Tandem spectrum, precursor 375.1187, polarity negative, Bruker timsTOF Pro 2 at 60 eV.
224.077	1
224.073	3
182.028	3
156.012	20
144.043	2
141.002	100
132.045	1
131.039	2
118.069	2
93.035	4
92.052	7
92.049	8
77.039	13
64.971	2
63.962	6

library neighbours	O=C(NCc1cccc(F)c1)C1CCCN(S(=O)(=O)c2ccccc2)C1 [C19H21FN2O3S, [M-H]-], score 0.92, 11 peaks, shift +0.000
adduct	[M-H]-
formula	C19H21FN2O3S
precursor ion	C19H20FN2O3S-
fragments	182.028 C8H8NO2S-; 156.012 C6H6NO2S-; 93.035 C6H5O-; 92.049 C6H6N-; 77.039 C6H5-; 63.962 O2S-
rdbe	10
smiles	O=C(NCc1ccccc1F)C1CCCN(S(=O)(=O)c2ccccc2)C1
